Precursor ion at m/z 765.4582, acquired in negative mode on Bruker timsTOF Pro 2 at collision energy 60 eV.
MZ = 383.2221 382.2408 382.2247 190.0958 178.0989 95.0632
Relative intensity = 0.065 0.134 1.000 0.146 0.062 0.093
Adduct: [2M-H]-
Neutral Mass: 383.2321
Formula: C21H29N5O2
Precursor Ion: C42H57N10O4-
Name: N-(1-{4-[2-(dimethylamino)ethyl]benzoyl}pyrrolidin-3-yl)-3-ethyl-1H-pyrazole-5-carboxamide
Smiles: CCc1cc(C(=O)NC2CCN(C(=O)c3ccc(CCN(C)C)cc3)C2)[nH]n1
